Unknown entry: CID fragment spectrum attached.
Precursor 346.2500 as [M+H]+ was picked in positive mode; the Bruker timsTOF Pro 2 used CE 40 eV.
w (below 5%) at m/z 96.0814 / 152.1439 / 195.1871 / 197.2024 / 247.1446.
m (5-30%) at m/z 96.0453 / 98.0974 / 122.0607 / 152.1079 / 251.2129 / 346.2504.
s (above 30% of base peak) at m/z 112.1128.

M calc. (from [M+H]+): 346.2500 - 1.0073 = 345.2427 Da
Candidate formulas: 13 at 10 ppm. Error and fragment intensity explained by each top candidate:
C17H32FN3O3 -0.1 ppm, 93%
C20H31N3O2 +3.2 ppm, 100%
C17H35N3O2S -6.6 ppm, 93%
C13H28FN9O +7.6 ppm, 100%
Tied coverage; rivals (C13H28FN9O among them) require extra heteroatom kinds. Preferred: C20H31N3O2, +3.2 ppm, RDBE 7.
Consistent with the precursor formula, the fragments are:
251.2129 C15H27N2O+, loss of C5H5NO
152.1079 C9H14NO+, loss of C11H18N2O
122.0607 C7H8NO+, loss of C13H24N2O
112.1128 C7H14N+, loss of C13H18N2O2
98.0974 C6H12N+, loss of C14H20N2O2
96.0453 C5H6NO+, loss of C15H26N2O
Pieces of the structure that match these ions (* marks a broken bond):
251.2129 *C(C)C(=O)N1CCCC(CN2CCC(C)CC2)C1
152.1079 *CC1CCCN(C(=O)C(*)C)C1
122.0607 *C(C)Oc1cccnc1
112.1128 *CN1CCC(C)CC1
Result: 1-{3-[(4-methylpiperidin-1-yl)methyl]piperidin-1-yl}-2-(pyridin-3-yloxy)propan-1-one | C20H31N3O2 | CC1CCN(CC2CCCN(C(=O)C(C)Oc3cccnc3)C2)CC1
